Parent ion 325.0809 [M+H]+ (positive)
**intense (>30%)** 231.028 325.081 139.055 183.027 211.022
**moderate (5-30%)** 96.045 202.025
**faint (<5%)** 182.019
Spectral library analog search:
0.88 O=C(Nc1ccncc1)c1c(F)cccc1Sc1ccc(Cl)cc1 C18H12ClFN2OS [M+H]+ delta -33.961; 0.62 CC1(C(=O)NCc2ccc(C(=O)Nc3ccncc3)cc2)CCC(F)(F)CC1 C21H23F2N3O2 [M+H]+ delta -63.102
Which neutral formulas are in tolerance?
C12H18ClF5S (-0.5 ppm), C18H13FN2OS (+1.1 ppm), C12H18ClFN2O3S (+7.9 ppm); 88 CHNOPSFCl formulas within 10 ppm
Which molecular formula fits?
C18H13FN2OS
Annotate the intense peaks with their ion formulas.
231.028 C13H8FOS+; 211.022 C13H7OS+; 183.027 C12H7S+
Structure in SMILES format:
O=C(Nc1ccncc1)c1c(F)cccc1Sc1ccccc1
MS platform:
Bruker timsTOF Pro 2
Collision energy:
stepped 20/40/60 eV
Collision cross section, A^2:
175.9
